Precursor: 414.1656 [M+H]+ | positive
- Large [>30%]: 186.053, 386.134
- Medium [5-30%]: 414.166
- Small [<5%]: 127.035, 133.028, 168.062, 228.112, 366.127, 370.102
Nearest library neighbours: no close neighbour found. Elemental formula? C20H18F3N7. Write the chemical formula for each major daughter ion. 386.134 C18H15F3N7+; 366.127 C18H14F2N7+. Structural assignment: c1cc(C(F)(F)F)ccc1-c1c(-c2nn(C)c3ncnc(N4CCC4)c23)cnn1C. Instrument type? Orbitrap ID-X. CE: NCE 45%.
